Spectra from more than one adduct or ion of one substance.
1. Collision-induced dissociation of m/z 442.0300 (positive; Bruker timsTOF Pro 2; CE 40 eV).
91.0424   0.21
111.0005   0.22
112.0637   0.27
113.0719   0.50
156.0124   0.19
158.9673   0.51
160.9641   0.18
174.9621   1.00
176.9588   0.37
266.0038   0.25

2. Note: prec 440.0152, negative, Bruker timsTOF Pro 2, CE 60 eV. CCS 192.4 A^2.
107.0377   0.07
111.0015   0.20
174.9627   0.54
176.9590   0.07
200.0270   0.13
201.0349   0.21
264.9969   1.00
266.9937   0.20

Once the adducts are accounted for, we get 441.0227 from 442.0300 as [M+H]+, 441.0225 from 440.0152 as [M-H]-.
FORMULA	C17H16ClN3O5S2
FRAGMENTS	from the [M+H]+ precursor, 266.0038 C12H9ClNO2S+, 174.9621 C6H4ClO2S+, 158.9673 C6H4ClOS+, 113.0719 C5H9N2O+, 112.0637 C5H8N2O+
SMILES	Cc1noc(NS(=O)(=O)c2ccc(NS(=O)(=O)c3ccc(Cl)cc3)cc2)c1C
